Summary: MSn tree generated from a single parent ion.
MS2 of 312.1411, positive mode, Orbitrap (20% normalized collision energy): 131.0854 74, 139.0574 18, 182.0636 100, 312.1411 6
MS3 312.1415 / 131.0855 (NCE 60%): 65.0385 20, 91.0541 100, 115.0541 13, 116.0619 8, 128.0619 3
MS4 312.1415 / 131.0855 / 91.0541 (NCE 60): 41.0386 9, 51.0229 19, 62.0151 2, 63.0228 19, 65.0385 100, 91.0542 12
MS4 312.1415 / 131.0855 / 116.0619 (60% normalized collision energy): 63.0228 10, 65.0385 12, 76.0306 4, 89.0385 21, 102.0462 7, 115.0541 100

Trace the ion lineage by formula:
C19H22NOS+, minus C9H11NOS gives C10H11+, minus C3H4 gives C7H7+
C19H22NOS+, minus C9H11NOS gives C10H11+, minus CH3 gives C9H8+
ADDUCT	[M+H]+
FORMULA	C19H21NOS
SMILES	O=C(NC1CCCc2ccccc21)c1csc2c1CCCC2
